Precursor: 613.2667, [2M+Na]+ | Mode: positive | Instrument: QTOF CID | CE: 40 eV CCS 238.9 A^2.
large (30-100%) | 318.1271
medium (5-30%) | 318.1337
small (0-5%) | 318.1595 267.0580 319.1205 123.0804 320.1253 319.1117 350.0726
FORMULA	C16H19F2NO2
FRAGMENTS	318.1271 C16H19F2NNaO2+
SMILES	C(NC(=O)C1(O)CCCC1)C1(c2ccc(F)cc2F)CC1
